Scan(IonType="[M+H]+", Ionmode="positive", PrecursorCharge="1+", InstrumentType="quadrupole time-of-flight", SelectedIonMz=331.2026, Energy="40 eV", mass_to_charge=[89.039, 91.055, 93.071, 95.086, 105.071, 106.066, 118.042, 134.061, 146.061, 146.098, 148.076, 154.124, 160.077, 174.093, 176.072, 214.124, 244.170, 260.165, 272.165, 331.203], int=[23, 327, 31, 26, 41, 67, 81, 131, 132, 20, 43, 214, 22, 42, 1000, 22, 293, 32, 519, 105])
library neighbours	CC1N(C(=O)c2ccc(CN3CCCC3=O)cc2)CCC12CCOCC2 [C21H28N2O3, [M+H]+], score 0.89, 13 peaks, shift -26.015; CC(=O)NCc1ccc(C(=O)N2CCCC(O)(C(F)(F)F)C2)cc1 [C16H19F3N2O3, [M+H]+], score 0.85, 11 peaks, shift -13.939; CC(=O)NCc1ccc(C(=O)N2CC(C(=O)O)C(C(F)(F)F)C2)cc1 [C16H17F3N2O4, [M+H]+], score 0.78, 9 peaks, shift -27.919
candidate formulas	C12H26N8OS (+0.9 ppm), C18H31ClO3 (-2.6 ppm), C19H26N2O3 (+3.0 ppm), C14H24F2N6O (-8.0 ppm); 25 CHNOPSFCl formulas within 10 ppm
formula	C19H26N2O3
fragments	272.165 C17H22NO2+, 244.170 C16H22NO+, 176.072 C10H10NO2+, 154.124 C9H16NO+, 146.061 C9H8NO+, 134.061 C8H8NO+, 118.042 C8H6O+, 91.055 C7H7+
smiles	O=C(C)NCc1ccc(C(=O)N2CCC3(CCOCC3)C2C)cc1
